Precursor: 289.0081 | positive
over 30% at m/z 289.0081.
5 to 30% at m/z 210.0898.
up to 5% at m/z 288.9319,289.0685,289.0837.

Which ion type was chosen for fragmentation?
[M+H]+
Determine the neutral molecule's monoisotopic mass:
288.0011
Which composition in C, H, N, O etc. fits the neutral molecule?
C12H9BrN4
Top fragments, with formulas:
210.0898 C12H10N4+
Which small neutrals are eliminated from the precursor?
Br (a bromine radical) to 210.0898
Biosynthetic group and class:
Alkaloids > Histidine alkaloids > Imidazole alkaloids
Which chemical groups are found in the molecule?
benzene ring, indole, pyrimidine, aryl bromide
Structure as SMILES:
Nc1nccc(-c2c[nH]c3ccc(Br)cc23)n1
Which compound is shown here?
4-(5-bromo-1H-indol-3-yl)pyrimidin-2-amine
What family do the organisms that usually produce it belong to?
Polyclinidae
Instrument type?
Orbitrap ID-X
Energy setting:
20% (normalized)
